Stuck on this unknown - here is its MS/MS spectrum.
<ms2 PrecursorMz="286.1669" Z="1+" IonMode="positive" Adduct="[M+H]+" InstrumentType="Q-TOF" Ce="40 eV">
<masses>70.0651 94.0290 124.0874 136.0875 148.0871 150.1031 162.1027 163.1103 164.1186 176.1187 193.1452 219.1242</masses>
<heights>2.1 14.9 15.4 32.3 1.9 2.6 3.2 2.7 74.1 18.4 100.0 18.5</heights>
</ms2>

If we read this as [M+H]+, the neutral should be 286.1669 - 1.0073 = 285.1596 Da.
formula_candidates=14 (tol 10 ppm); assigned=C15H19N5O; error=+2.3 ppm; rdbe=9
Formulas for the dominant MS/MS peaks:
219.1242 C11H15N4O+, loss of C4H5N
193.1452 C10H17N4+, loss of C5H3NO
176.1187 C10H14N3+, loss of C5H6N2O
164.1186 C9H14N3+, loss of C6H6N2O
136.0875 C7H10N3+, loss of C8H10N2O
In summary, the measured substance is O=C(c1ccc[nH]1)N1CCCC(c2nnc3n2CCC3)C1, of composition C15H19N5O.
